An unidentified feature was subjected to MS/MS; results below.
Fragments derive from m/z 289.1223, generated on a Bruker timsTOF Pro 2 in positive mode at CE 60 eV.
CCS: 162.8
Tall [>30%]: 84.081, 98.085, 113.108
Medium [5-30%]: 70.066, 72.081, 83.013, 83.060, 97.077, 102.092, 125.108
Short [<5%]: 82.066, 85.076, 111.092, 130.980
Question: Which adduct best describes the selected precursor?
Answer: [M+H]+
Question: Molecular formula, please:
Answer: C12H20N2O4S
Question: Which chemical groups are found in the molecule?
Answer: alcohol; tertiary amine; sulfonamide; piperazine; furan
Question: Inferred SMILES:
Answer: CC(O)CN1CCN(S(=O)(=O)c2ccco2)C(C)C1
Question: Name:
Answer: 1-[4-(furan-2-sulfonyl)-3-methylpiperazin-1-yl]propan-2-ol
